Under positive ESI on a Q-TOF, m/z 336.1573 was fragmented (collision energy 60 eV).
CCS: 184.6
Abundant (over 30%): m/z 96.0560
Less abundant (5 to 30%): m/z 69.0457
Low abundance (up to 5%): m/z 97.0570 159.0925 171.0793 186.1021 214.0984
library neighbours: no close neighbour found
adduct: [M+H]+
formula: C17H17N7O
groups: benzene ring, pyrazole, pyrimidine
name: 1-(3,5-dimethylphenyl)-5-[(2-methyl-2H-1,2,3-triazol-4-yl)methyl]-1H,4H,5H-pyrazolo[3,4-d]pyrimidin-4-one
smiles: Cc1cc(C)cc(-n2ncc3c(=O)n(Cc4cnn(C)n4)cnc32)c1
